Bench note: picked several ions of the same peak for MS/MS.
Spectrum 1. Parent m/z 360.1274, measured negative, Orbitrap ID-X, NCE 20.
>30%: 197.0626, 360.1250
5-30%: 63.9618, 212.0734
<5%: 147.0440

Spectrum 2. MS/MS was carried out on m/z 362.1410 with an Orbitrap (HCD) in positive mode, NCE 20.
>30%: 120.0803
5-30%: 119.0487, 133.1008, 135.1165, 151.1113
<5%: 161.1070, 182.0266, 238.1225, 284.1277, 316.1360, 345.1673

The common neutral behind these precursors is 361.1347 from 360.1274 as [M-H]-; 361.1337 from 362.1410 as [M+H]+.
1. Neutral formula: C19H23NO4S
2. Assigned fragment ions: from the [M+H]+ precursor, 316.1360 C18H22NO2S+, 135.1165 C10H15+, 133.1008 C10H13+, 120.0803 C8H10N+, 119.0487 C8H7O+
3. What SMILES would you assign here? N(C(Cc1ccccc1)C(=O)O)S(=O)(=O)c1c(C)c(C)cc(C)c1C
